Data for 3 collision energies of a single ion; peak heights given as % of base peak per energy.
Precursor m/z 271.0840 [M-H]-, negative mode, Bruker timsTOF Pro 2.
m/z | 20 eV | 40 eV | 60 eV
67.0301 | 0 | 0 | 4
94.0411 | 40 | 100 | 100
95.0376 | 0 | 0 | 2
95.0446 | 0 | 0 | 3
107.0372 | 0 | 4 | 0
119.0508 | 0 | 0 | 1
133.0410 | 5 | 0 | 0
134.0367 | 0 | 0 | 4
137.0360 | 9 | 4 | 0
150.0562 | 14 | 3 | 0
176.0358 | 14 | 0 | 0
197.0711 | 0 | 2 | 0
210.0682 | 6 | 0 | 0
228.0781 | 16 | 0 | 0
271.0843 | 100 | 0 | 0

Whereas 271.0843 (C13H11N4O3-) is the most intense fragment under gentle conditions, 94.0411 (C4H4N3-) prevails under harsh ones.
Q: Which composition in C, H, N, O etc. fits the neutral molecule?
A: C13H12N4O3
Q: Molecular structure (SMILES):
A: O=C(CCc1cccc([N+](=O)[O-])c1)Nc1cnccn1
Q: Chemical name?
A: 3-(3-nitrophenyl)-N-(pyrazin-2-yl)propanamide
